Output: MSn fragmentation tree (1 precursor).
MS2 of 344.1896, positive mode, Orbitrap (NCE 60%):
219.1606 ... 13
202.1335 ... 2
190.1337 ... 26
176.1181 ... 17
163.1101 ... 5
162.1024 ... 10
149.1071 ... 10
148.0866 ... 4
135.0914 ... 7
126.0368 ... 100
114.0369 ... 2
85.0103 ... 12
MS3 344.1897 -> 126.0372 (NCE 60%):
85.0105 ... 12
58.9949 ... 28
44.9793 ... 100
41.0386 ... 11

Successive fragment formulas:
C18H26N5S+ -(C12H18N4)-> C6H8NS+
1. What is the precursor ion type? [M+H]+
2. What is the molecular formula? C18H25N5S
3. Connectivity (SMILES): Cc1nc(C)c(CN2CCN(c3ncnc4c3CCCC4)CC2)s1
4. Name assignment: 4-{4-[(2,4-dimethyl-1,3-thiazol-5-yl)methyl]piperazin-1-yl}-5,6,7,8-tetrahydroquinazoline
